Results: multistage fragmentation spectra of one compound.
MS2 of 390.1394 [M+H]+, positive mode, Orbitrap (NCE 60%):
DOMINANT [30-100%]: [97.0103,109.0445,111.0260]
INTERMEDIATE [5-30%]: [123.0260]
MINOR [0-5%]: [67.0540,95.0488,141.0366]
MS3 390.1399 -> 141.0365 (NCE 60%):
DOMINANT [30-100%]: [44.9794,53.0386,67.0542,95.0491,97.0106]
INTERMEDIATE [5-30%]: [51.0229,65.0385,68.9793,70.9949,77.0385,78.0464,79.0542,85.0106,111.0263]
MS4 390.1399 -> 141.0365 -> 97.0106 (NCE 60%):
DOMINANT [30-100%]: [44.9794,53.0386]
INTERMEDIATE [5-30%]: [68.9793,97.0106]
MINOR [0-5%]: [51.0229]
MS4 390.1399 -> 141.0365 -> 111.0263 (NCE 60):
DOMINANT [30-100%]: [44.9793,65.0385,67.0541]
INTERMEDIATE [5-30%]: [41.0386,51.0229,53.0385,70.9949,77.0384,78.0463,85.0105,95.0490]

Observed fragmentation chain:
C18H21FN5O2S+ -(C11H12FN5O)-> C7H9OS+ -(C2H4O)-> C5H5S+
C18H21FN5O2S+ -(C11H12FN5O)-> C7H9OS+ -(CH2O)-> C6H7S+
formula: C18H20FN5O2S
smiles: Fc1ccccc1Cn1nnc(NC(=O)NC(CCO)c2cccs2)c1C
